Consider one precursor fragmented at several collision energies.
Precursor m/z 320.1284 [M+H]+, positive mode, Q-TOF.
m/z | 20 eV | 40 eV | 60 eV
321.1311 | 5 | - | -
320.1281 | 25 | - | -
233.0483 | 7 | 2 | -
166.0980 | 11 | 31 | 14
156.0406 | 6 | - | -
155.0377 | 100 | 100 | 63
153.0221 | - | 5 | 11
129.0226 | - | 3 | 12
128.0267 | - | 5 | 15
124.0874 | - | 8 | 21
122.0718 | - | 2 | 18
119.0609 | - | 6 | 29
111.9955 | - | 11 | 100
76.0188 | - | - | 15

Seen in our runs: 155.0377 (C7H8ClN2+) tops the low-energy scan, 111.9955 (C5H3ClN+) tops the high-energy scan.
Question: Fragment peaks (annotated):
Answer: 166.0980 C8H12N3O+, 155.0377 C7H8ClN2+, 153.0221 C7H6ClN2+, 129.0226 C5H6ClN2+, 124.0874 C6H10N3+, 122.0718 C6H8N3+, 119.0609 C7H7N2+, 111.9955 C5H3ClN+
Question: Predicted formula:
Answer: C15H18ClN5O
Question: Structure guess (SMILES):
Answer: CN(C)c1nccc(C2CN(c3ccc(Cl)cn3)CCO2)n1
